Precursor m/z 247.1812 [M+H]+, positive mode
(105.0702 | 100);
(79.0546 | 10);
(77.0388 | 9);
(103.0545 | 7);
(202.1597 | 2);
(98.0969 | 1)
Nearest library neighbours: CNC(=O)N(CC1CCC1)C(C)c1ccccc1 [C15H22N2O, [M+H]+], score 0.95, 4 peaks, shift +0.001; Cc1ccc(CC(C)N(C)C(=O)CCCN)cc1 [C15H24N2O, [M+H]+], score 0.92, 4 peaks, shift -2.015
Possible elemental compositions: C12H23FN2O2 (-1.8 ppm), C15H22N2O (+2.9 ppm), C13H27O2P (-3.8 ppm), C14H27ClO (-4.5 ppm), C8H19FN8 (+9.2 ppm)
What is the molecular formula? C15H22N2O
Annotate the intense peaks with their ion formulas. 105.0702 C8H9+, 79.0546 C6H7+, 77.0388 C6H5+
What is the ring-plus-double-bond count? 6
Compound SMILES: Cc1cccc(CNC2(C(N)=O)CCCCC2)c1
Assigned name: 1-{[(3-methylphenyl)methyl]amino}cyclohexane-1-carboxamide
Instrument: Bruker timsTOF Pro 2
Energy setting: 40 eV
Collision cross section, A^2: 161.0
